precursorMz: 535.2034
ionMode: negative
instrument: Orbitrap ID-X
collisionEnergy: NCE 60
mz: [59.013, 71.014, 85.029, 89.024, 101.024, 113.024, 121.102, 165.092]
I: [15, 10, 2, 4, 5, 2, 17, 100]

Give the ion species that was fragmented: [M+HCOO]-. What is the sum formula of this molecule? C22H34O12. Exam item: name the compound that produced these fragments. jasminoside R. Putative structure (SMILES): CC1=C(C(=O)OC2OC(COC3OC(CO)C(O)C(O)C3O)C(O)C(O)C2O)C(C)(C)CC=C1. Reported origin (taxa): Gardenia jasminoides.
